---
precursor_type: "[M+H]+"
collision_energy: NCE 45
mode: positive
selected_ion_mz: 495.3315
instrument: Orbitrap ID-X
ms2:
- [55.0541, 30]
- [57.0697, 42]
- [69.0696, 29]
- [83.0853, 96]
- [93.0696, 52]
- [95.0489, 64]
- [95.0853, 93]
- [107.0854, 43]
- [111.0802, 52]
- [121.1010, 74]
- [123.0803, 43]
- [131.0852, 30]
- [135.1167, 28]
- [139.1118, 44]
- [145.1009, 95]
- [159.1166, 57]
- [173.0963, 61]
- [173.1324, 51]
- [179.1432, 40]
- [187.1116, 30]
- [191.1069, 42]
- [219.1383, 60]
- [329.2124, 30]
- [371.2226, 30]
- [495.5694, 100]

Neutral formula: C28H46O7. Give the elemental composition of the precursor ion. C28H47O7+. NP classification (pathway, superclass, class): Terpenoids > Steroids. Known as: Panuosterone. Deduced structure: CC(C)C(C)(O)CC(O)C(C)(O)C1CCC2(O)C3=CC(=O)C4CC(O)C(O)CC4(C)C3CCC12C.
